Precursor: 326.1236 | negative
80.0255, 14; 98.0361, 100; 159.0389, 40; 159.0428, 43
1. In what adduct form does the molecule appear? [M-H]-
2. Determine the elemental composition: C14H16F3N5O
3. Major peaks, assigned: 159.0428 C8H6F3-
4. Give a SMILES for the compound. CC(C)(Cc1ccc(C(F)(F)F)cc1)NC(=O)Cn1cnnn1
5. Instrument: Bruker timsTOF Pro 2
6. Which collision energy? 40 eV
7. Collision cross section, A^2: 191.6
